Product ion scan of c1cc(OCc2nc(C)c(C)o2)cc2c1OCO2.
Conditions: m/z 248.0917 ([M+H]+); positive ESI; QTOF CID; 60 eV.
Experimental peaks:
intense (> 30 %) | 110.0606 [C6H8NO+] 111.0680 [C6H9NO+]
moderate (5–30 %) | 68.0497 [C4H6N+] 81.0334 [C5H5O+] 82.0655 [C5H8N+]
faint (≤ 5 %) | 69.0338 96.0447 [C5H6NO+] 151.0385 [C8H7O3+]
